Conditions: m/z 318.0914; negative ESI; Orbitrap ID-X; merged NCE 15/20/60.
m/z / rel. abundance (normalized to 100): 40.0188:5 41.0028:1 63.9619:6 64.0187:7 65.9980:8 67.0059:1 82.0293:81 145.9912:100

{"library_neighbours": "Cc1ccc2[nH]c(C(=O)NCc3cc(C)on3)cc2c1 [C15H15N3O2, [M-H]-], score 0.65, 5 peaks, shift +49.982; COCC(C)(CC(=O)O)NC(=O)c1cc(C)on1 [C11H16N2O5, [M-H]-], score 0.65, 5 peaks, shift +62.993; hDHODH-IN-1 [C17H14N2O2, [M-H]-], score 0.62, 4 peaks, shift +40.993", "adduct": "[M-H]-", "candidate_formulas": "C15H17N3O3S (-1.2 ppm), C9H20Cl2FN5O2 (+2.7 ppm), C15H14F5NO (-2.8 ppm), C12H18FN3O4S (-4.8 ppm), C7H16ClF2N7O3 (+4.9 ppm); 31 CHNOPSFCl formulas within 5 ppm", "formula": "C15H17N3O3S", "smiles": "CCCN(Cc1ccc(C#N)cc1)S(=O)(=O)Cc1ccno1"}
